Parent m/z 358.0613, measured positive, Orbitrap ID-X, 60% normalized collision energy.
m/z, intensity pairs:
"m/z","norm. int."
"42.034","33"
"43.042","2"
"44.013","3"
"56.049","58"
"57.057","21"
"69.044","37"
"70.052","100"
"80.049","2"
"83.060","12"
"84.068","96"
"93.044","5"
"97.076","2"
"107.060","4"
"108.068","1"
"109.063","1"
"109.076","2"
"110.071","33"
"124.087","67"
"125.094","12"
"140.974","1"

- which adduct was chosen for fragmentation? [M+H]+
- Possible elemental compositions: C10H14F2N3O7P (+0.8 ppm), C16H7N9S (-1.4 ppm), C9H10F3N5O7 (+2.2 ppm), C14H16ClN3O4S (-2.7 ppm); 70 CHNOPSFCl formulas within 5 ppm
- Formula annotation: C14H16ClN3O4S
- Which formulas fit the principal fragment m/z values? 125.094 C6H11N3+; 124.087 C6H10N3+; 110.071 C5H8N3+
- Assign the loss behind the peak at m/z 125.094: C8H6ClO4S
- Sum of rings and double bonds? 8
- Notes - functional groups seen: sulfonamide; benzene ring; pyrazole; aryl chloride
- SMILES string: CCc1nn(C)cc1NS(=O)(=O)c1cc2c(cc1Cl)OCCO2
- Proposed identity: 7-chloro-N-(3-ethyl-1-methyl-1H-pyrazol-4-yl)-2,3-dihydro-1,4-benzodioxine-6-sulfonamide
